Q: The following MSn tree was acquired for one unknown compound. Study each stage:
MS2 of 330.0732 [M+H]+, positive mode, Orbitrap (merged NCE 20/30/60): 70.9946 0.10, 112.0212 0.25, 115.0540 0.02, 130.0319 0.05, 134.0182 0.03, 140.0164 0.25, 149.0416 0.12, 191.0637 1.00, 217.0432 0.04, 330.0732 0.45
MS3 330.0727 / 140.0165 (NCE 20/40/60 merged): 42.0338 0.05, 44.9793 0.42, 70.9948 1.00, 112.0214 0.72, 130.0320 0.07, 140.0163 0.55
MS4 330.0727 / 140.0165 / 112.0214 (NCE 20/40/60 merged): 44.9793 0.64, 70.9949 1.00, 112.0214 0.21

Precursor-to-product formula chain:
C16H16N3OS2+, minus C10H10N2S gives C6H6NOS+, minus CO gives C5H6NS+
- Give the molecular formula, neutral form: C16H15N3OS2
- Resolved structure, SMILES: c1(C)nc(CC(=O)Nc2nc(-c3ccccc3)c(C)s2)cs1
- Name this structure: 2-(2-METHYL-1,3-THIAZOL-4-YL)-N-(5-METHYL-4-PHENYL-1,3-THIAZOL-2-YL)ACETAMIDE
